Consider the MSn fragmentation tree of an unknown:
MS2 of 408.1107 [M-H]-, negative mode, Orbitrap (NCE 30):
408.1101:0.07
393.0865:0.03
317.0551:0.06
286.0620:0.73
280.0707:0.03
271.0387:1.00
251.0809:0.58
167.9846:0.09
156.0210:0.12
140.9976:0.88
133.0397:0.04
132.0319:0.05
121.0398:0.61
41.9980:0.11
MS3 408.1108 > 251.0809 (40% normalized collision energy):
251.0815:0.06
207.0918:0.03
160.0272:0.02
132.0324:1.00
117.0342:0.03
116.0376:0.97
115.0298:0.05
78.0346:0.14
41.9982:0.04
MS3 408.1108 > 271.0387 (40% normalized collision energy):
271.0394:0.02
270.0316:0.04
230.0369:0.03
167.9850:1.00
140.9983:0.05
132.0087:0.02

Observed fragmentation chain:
C22H19ClN3O3- -(C7H8ClNO)-> C15H11N2O2-
Best-fit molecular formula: C22H20ClN3O3
SMILES: COc1ccc(NC(=O)C(Cc2ccccc2)NC(=O)c2cccnc2)cc1Cl
